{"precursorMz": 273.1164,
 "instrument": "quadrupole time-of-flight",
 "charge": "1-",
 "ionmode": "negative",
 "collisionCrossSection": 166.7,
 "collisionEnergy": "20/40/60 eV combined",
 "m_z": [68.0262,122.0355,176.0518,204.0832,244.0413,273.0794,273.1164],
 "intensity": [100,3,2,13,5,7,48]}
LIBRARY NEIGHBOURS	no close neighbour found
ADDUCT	[M-H]-
CANDIDATE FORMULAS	C16H19ClN2 (0.0 ppm), C14H15FN4O (+2.5 ppm), C14H23FS2 (+4.2 ppm), C9H15F5N4 (+7.3 ppm), C7H12F2N10 (+8.1 ppm); 21 CHNOPSFCl formulas within 10 ppm
FORMULA	C14H15FN4O
FRAGMENTS	204.0832 C12H11FNO-; 68.0262 C2H2N3-
RDBE	9
SMILES	O=C(CCn1ccnn1)NC1CC1c1ccc(F)cc1
